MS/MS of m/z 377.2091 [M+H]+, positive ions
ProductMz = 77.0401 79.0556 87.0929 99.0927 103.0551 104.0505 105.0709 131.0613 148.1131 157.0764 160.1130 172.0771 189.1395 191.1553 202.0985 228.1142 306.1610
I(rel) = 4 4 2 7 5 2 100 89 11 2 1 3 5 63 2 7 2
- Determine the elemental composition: C21H24N6O
- Formula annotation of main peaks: 191.1553 C12H19N2+, 148.1131 C10H14N+, 105.0709 C8H9+
- Structure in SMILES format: C(C(=O)N1CCN(CCc2ccccc2)CC1)c1ccc(-n2cnnn2)cc1
- Identify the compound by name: 1-[4-(2-phenylethyl)piperazin-1-yl]-2-[4-(1H-1,2,3,4-tetrazol-1-yl)phenyl]ethan-1-one
- MS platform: Bruker timsTOF Pro 2
- Collision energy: 40 eV
- CCS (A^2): 192.9
